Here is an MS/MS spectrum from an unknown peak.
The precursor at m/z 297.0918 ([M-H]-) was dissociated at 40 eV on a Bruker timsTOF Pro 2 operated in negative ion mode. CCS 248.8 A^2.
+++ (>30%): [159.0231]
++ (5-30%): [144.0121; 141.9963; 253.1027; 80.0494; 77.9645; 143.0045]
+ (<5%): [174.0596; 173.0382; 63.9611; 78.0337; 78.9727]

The [M-H]- assignment implies a neutral mass of 297.0918 + 1.0073 = 298.0991 Da.
Tolerance 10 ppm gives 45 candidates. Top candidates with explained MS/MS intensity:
C13H18N2O4S +1.2 ppm, 99%
C12H16FN4O2P -1.4 ppm, 94%
C10H19FN2O5S -2.7 ppm, 99%
C8H19ClN6O2S +4.0 ppm, 99%
C9H17F2N4O3P -5.2 ppm, 91%
Coverage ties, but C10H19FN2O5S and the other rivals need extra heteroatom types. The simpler C13H18N2O4S is right (+1.2 ppm; RDBE 6).
Peak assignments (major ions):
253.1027 C12H17N2O2S-, loss of carbon dioxide (CO2)
159.0231 C5H7N2O2S-, loss of C8H10O2
144.0121 C5H6NO2S-, loss of C8H11NO2
143.0045 C5H5NO2S-, loss of C8H12NO2
141.9963 C5H4NO2S-, loss of C8H13NO2
80.0494 C5H6N-, loss of C8H11NO4S
77.9645 NO2S-, loss of C13H17NO2
Substructure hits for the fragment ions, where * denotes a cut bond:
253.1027 *c1cc(S(=O)(=O)NCC2CC=CCC2)cn1C
159.0231 *NS(=O)(=O)c1cc(*)n(C)c1
144.0121 *c1cc(S(*)(=O)=O)cn1C
143.0045 *c1cc(S(*)(=O)=O)cn1C
Final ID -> Cn1cc(S(=O)(=O)NCC2CC=CCC2)cc1C(=O)O | C13H18N2O4S
